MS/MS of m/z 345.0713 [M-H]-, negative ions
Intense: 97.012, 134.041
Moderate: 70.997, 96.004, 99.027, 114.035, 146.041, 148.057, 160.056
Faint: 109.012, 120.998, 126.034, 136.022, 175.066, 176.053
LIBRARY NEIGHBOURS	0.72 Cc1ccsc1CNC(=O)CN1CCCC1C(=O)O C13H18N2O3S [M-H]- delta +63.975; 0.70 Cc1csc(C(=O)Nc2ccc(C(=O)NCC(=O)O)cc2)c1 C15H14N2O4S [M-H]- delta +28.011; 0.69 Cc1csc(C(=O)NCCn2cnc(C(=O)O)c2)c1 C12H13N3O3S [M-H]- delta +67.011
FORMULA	C17H15FN2O3S
PRECURSOR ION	C17H14FN2O3S-
NAME	3-(6-fluoro-1H-indol-3-yl)-2-[(3-methylthiophen-2-yl)formamido]propanoic acid
SMILES	N(C(=O)c1sccc1C)C(Cc1c[nH]c2cc(F)ccc12)C(=O)O
INSTRUMENT	Bruker timsTOF Pro 2
COLLISION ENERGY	60 eV
CCS	178.0
